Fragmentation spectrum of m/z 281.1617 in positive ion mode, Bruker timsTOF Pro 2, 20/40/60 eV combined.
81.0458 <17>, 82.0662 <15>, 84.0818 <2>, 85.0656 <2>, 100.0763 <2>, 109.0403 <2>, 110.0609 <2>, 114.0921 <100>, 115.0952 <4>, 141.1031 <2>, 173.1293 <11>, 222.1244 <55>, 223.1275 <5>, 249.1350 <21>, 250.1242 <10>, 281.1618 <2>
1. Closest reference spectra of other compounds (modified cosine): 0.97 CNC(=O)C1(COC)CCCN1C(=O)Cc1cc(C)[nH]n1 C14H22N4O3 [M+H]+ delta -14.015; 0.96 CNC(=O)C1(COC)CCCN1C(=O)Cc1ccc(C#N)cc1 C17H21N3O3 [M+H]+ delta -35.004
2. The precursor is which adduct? [M+H]+
3. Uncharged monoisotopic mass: 280.1535
4. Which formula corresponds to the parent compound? C13H20N4O3
5. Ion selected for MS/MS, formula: C13H21N4O3+
6. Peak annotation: 249.1350 C12H17N4O2+; 222.1244 C11H16N3O2+; 173.1293 C8H17N2O2+; 114.0921 C6H12NO+; 82.0662 C5H8N+; 81.0458 C4H5N2+
7. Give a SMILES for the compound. CNC(=O)C1(COC)CCCN1C(=O)Cc1ccn[nH]1
